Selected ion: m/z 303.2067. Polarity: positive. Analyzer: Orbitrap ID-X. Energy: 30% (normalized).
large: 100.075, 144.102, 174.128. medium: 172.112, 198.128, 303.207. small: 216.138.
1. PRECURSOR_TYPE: [M+H]+
2. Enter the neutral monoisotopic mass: 302.1994
3. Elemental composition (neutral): C18H26N2O2
4. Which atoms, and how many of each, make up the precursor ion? C18H27N2O2+
5. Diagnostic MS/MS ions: 100.075 = methylene-morpholinium
6. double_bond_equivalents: 7
7. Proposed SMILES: Cc1ccc2c(c1)c(C)c(C)n2CC(O)CN1CCOCC1
